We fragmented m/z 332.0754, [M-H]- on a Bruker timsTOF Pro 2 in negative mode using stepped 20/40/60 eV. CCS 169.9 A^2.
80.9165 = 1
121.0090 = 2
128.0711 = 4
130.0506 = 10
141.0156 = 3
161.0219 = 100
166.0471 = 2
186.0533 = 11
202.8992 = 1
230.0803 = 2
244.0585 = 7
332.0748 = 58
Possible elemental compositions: C14H14F3NO5 (+0.8 ppm), C15H18F3NS2 (-1.8 ppm), C10H21FNO6PS (+4.7 ppm), C9H17F2N3O6S (+6.2 ppm), C12H16FN3O5S (+9.6 ppm); 76 CHNOPSFCl formulas within 10 ppm
Which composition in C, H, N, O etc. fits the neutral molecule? C14H14F3NO5
Interpreted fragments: 186.0533 C9H7F3N-; 161.0219 C7H4F3O-; 130.0506 C5H8NO3-
Resolved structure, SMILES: O=C(O)C1CN(C(=O)COc2ccc(C(F)(F)F)cc2)CCO1
Library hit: 4-{2-[4-(trifluoromethyl)phenoxy]acetyl}morpholine-2-carboxylic acid
